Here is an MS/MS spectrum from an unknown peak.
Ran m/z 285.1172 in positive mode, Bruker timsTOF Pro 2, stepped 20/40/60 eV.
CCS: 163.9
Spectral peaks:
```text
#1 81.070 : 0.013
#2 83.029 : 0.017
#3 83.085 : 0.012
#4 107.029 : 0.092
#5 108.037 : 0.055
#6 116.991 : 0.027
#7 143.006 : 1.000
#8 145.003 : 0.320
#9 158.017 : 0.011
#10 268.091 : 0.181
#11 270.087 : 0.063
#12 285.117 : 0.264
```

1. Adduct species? [M+H]+
2. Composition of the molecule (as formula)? C14H18ClFN2O
3. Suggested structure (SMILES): NC(=O)C1CCCCC1NCc1ccc(Cl)cc1F
4. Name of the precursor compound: 2-{[(4-chloro-2-fluorophenyl)methyl]amino}cyclohexane-1-carboxamide
